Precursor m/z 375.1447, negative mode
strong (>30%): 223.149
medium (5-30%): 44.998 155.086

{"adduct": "[M+HCOO]-", "formula": "C19H22O5", "precursor_ion": "C20H23O7-", "fragments": "223.149 C17H19-; 155.086 C12H11-; 44.998 CHO2-", "np_class": "Terpenoids > Diterpenoids > Gibberellins", "groups": "carboxylic acid; lactone; alcohol", "smiles": "C=C1CC23CC1CCC2C1=CC2OC(=O)C(C)(C2O)C1C3C(=O)O", "name": "13-Deoxy-Isogibberellic acid", "reported_from": "Spinacia oleracea", "instrument": "Orbitrap ID-X", "collision_energy": "60% (normalized)"}
